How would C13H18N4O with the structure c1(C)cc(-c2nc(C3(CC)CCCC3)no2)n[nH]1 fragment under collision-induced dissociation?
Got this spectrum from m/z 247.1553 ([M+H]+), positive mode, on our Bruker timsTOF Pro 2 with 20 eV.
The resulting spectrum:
109.040 100
247.156 65
97.101 26
219.125 11
140.107 10
139.124 10
151.062 3
Ion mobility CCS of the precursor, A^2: 157.1
